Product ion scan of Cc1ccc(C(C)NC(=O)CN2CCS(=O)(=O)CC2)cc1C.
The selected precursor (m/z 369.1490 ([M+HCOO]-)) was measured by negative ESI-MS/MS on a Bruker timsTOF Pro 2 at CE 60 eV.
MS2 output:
ProductMz;I(rel);label
78.9860;56;CH3O2S-
105.0022;5;C3H5O2S-
148.1127;5;C10H14N-
159.0679;6;
205.1334;100;C12H17N2O-
Collision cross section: 186.3
